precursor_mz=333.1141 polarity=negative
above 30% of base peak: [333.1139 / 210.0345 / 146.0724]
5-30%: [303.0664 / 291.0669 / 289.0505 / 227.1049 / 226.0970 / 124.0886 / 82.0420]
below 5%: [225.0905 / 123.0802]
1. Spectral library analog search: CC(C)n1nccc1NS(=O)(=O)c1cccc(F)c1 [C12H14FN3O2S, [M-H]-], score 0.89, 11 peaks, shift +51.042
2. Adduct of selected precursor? [M-H]-
3. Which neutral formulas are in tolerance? C14H18N6O2S (+0.5 ppm), C11H24F2N2O3S2 (+5.2 ppm), C22H19FS (+6.7 ppm), C19H17F3O2 (+9.9 ppm); 74 CHNOPSFCl formulas within 10 ppm
4. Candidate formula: C14H18N6O2S
5. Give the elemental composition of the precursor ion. C14H17N6O2S-
6. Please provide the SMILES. Cc1nn(C)c2ncc(S(=O)(=O)Nc3ccnn3C(C)C)cc12
7. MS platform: Bruker timsTOF Pro 2
8. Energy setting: 40 eV
9. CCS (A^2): 179.0
